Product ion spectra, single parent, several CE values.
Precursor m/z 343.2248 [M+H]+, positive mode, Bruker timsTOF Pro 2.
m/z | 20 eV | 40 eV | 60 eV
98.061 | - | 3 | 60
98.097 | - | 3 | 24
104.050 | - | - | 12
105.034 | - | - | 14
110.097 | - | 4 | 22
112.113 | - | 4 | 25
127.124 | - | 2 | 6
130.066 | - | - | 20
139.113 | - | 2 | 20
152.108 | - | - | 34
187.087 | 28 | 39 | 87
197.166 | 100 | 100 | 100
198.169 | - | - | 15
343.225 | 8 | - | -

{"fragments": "197.166 C11H21N2O+, 152.108 C9H14NO+, 139.113 C9H15O+, 112.113 C7H14N+, 110.097 C7H12N+, 105.034 C7H5O+, 104.050 C7H6N+, 98.097 C6H12N+", "formula": "C18H26N6O", "smiles": "CC1CN(C(=O)CCCn2nnc(-c3ccccc3)n2)CC1(C)CN"}
